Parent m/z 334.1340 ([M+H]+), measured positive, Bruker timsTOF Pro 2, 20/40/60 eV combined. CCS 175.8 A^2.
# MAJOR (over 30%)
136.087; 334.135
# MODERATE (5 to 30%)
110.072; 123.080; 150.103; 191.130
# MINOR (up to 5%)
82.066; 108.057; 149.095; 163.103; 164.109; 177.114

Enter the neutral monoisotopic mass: 333.1259. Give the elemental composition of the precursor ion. C15H20N5O2S+. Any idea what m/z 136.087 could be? C7H10N3+. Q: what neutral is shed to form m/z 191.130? C5H5NO2S. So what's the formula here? C15H19N5O2S. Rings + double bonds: 9. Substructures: sulfonamide; pyridine; piperidine. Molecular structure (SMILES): n1nc2n(c1C1CCN(S(=O)(=O)c3cccnc3)CC1)CCC2.
